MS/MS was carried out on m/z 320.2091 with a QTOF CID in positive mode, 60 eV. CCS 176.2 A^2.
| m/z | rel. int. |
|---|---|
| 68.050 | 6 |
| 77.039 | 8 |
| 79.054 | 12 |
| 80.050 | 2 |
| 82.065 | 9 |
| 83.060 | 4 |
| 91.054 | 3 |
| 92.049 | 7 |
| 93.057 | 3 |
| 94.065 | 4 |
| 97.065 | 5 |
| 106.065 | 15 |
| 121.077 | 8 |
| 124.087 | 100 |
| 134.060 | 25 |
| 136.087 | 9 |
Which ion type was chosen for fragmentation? [M+H]+
What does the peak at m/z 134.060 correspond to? C8H8NO+
Give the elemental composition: C16H25N5O2
Putative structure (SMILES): N(C)(Cc1nnc(C2CC2)n1C)C(=O)C12CNCC1CCOC2
